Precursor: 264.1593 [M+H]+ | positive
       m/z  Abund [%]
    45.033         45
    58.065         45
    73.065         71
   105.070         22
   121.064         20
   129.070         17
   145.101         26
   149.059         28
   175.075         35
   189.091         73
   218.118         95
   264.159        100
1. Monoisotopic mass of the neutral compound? 263.1521
2. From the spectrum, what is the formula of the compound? C15H21NO3
3. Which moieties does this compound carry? ester, methoxy, secondary amine, benzene ring, piperidine
4. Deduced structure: CCOC1CCNC(c2ccc(C(=O)OC)cc2)C1
5. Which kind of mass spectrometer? Orbitrap ID-X
6. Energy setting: merged NCE 20/30/60
